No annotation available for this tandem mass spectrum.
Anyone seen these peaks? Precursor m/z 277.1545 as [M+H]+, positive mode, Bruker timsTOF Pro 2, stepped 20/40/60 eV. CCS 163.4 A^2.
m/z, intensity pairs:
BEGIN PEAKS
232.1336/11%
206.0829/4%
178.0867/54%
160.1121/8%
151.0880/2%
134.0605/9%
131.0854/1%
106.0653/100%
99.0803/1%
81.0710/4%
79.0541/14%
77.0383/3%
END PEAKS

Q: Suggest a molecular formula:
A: C15H20N2O3
Q: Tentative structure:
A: CC(OCC1CC1)C(=O)NC(C(N)=O)c1ccccc1
